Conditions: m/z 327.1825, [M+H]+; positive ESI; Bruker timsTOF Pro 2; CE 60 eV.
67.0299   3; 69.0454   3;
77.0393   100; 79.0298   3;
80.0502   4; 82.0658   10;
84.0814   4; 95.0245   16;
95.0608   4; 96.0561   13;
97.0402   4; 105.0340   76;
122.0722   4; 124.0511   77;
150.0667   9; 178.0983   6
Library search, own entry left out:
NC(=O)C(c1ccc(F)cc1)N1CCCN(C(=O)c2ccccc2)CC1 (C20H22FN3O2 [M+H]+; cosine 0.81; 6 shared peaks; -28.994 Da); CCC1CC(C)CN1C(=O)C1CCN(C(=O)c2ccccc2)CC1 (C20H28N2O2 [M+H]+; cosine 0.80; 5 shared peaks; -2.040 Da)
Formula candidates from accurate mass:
C18H22N4O2 (+2.9 ppm), C14H27FO7 (+3.5 ppm), C13H20F2N8 (-8.2 ppm); 32 CHNOPSFCl formulas within 10 ppm
Give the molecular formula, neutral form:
C18H22N4O2
Can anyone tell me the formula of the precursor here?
C18H23N4O2+
What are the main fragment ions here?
124.0511 C5H6N3O+, 105.0340 C7H5O+, 96.0561 C4H6N3+, 95.0245 C4H3N2O+, 77.0393 C6H5+
Putative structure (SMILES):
CCOc1cncc(N2CCC(NC(=O)c3ccccc3)CC2)n1
